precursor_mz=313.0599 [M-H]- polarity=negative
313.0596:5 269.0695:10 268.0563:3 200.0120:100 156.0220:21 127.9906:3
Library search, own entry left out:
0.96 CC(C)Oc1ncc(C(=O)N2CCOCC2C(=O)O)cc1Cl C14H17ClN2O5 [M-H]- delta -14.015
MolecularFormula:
C13H15ClN2O5
Peak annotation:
269.0695 C12H14ClN2O3-; 156.0220 C7H7ClNO-
Neutral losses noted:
CO2 (carbon dioxide) to 269.0695
Structure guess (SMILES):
CCOc1ncc(C(=O)N2CCOCC2C(=O)O)cc1Cl
Which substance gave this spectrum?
4-(5-chloro-6-ethoxypyridine-3-carbonyl)morpholine-3-carboxylic acid
Instrument:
Bruker timsTOF Pro 2
Collision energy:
20 eV
CCS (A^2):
236.0
